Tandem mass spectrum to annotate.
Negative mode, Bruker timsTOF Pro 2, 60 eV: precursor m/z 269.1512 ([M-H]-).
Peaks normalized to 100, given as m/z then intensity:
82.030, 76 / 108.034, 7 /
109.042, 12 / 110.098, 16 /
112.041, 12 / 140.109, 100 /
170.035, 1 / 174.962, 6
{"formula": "C13H22N2O4", "name": "(3S)-5-methyl-3-{[(5-oxopyrrolidin-2-yl)formamido]methyl}hexanoic acid", "smiles": "CC(C)CC(CNC(=O)C1CCC(=O)N1)CC(=O)O"}
